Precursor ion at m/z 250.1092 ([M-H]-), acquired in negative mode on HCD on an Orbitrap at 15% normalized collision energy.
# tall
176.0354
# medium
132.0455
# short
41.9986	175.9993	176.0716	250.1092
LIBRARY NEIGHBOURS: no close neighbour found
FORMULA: C13H17NO4
SMILES: C(=O)(Nc1cccc(C)c1C(=O)O)OC(C)(C)C
NAME: Boc-2-amino-6-methylbenzoic acid
